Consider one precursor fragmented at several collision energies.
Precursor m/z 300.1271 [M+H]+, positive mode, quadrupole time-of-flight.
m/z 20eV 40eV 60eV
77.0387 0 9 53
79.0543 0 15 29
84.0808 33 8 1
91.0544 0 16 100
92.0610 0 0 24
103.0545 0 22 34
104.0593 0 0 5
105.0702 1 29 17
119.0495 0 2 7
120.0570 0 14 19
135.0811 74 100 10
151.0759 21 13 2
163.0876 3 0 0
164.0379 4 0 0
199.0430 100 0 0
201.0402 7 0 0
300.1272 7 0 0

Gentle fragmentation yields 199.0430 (C9H11O3S+) as the main ion, while stronger fragmentation makes 91.0544 (C7H7+) the main ion.
1. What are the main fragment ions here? 199.0430 C9H11O3S+, 135.0811 C9H11O+, 120.0570 C8H8O+, 105.0702 C8H9+, 103.0545 C8H7+, 91.0544 C7H7+, 84.0808 C5H10N+, 77.0387 C6H5+
2. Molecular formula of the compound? C14H21NO4S
3. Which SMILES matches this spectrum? Cc1cc(OC)c(C)cc1S(=O)(=O)NCC1CCCO1
